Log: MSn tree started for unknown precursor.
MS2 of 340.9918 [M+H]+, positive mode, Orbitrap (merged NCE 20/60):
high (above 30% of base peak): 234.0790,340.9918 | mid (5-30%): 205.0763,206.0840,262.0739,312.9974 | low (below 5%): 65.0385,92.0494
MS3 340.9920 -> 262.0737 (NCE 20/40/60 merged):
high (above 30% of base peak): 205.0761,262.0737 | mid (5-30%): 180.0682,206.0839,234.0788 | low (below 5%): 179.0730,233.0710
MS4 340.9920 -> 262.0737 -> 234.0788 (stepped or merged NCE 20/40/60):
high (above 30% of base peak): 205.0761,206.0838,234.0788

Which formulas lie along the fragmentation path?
C16H10BrN2O2+ -(Br)-> C16H10N2O2+ -(CO)-> C15H10N2O+
- Best-fit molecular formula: C16H9BrN2O2
- 2D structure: O=c1oc2ccc(Br)cc2cc1-c1nc2ccccc2[nH]1
